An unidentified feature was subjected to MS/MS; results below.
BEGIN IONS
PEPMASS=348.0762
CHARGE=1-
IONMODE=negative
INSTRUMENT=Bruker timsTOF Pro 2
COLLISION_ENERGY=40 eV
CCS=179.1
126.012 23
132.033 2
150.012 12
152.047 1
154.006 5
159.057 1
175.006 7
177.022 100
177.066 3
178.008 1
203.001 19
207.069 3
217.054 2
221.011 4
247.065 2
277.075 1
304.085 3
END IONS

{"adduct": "[M-H]-", "formula": "C16H16ClN3O4", "name": "2-{4-[1-(4-chlorophenyl)-1H-pyrazole-4-carbonyl]morpholin-2-yl}acetic acid", "smiles": "O=C(O)CC1CN(C(=O)c2cnn(-c3ccc(Cl)cc3)c2)CCO1"}
